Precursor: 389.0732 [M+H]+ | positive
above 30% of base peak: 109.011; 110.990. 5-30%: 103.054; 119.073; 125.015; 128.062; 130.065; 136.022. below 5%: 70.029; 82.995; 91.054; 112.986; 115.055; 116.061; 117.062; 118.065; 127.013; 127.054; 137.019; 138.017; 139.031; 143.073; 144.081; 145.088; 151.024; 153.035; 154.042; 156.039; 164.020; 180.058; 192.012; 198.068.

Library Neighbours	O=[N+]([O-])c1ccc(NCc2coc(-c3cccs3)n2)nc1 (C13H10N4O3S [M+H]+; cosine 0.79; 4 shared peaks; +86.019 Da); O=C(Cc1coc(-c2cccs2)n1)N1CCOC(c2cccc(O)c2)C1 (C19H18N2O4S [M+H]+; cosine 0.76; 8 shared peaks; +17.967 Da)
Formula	C19H17ClN2O3S
Fragments	136.022 C7H6NS+, 130.065 C9H8N+, 125.015 C7H6Cl+
Name	1-[2-(3-chlorophenyl)morpholin-4-yl]-2-[2-(thiophen-2-yl)-1,3-oxazol-4-yl]ethan-1-one
Smiles	c1(Cl)cccc(C2CN(C(=O)Cc3coc(-c4cccs4)n3)CCO2)c1
Instrument	Bruker timsTOF Pro 2
Collision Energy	60 eV
Ccs	192.1
